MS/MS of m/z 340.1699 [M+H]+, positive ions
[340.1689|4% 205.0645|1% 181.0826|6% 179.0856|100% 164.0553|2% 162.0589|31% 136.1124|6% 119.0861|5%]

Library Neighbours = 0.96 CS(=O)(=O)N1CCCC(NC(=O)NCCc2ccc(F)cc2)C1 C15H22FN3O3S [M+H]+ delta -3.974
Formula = C16H25N3O3S
Fragments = 162.0589 C6H12NO2S+, 136.1124 C9H14N+, 119.0861 C9H11+
Smiles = Cc1ccccc1CCNC(=O)NC1CCCN(S(C)(=O)=O)C1
Instrument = Bruker timsTOF Pro 2
Collision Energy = 20 eV
Ccs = 175.0
